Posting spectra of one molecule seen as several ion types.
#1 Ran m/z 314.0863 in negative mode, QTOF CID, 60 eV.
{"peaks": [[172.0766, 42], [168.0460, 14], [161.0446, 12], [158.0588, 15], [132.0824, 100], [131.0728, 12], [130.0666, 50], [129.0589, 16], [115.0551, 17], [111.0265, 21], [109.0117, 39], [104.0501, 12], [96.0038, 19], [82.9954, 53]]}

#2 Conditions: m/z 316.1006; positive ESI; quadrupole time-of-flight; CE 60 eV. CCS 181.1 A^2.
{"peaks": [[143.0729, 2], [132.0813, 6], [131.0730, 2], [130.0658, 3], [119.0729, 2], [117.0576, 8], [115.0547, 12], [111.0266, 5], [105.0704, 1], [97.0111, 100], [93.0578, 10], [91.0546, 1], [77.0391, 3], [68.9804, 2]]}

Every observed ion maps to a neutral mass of 315.0936 from 314.0863 as [M-H]-, 315.0933 from 316.1006 as [M+H]+.
State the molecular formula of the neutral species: C17H17NO3S
Note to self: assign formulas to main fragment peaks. from the [M+H]+ precursor, 132.0813 C9H10N+, 117.0576 C8H7N+, 115.0547 C9H7+, 97.0111 C5H5S+, 93.0578 C6H7N+
SMILES: O=C(CCc1cccs1)Nc1ccc(C2CC2C(=O)O)cc1
